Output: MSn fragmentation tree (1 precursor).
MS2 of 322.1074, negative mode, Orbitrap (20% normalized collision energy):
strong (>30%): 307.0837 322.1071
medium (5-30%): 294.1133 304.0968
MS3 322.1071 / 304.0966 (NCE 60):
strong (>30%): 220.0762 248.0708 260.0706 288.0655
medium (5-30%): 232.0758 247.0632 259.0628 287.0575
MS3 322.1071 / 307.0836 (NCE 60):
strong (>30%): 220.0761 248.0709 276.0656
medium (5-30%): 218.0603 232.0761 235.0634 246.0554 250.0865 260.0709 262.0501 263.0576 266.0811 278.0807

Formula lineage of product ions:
C19H16NO4-, minus H2O gives C19H14NO3-
C19H16NO4-, minus CH3 gives C18H13NO4-
- Which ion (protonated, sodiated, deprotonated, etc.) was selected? [M]-
- Which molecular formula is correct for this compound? C19H16NO4+
- Chemical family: Alkaloids and derivatives / Protoberberine alkaloids and derivatives
- Which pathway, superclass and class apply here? Alkaloids > Tyrosine alkaloids
- Structural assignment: COc1cc2c(cc1O)CC[n+]1cc3c4c(ccc3cc1-2)OCO4
- Compound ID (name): Groenlandicine
